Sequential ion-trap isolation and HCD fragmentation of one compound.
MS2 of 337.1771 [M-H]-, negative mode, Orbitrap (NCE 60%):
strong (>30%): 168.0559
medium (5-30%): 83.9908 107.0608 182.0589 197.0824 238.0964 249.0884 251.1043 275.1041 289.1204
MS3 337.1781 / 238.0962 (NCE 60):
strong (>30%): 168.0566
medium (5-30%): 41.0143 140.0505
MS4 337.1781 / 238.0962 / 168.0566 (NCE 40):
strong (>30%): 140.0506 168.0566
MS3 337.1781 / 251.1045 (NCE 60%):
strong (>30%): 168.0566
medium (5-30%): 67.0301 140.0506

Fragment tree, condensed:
C18H21N6O-, minus C6H11O gives C12H10N6-
C18H21N6O-, minus C5H10O gives C13H11N6-
Formula	C18H22N6O
Smiles	COC1CCN(c2nnc(-c3cc(-c4ccccc4)n[nH]3)n2C)CC1
